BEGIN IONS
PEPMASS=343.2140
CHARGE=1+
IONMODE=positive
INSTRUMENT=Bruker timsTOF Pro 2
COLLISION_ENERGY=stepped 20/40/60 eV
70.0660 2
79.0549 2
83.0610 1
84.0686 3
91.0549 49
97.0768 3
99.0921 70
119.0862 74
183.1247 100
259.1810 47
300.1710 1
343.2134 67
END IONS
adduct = [M+H]+
formula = C19H26N4O2
fragments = 259.1810 C16H23N2O+, 183.1247 C8H15N4O+, 119.0862 C9H11+, 99.0921 C5H11N2+
smiles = Cc1nc(CN2CCN(C(=O)CC(C)(C)c3ccccc3)CC2)no1
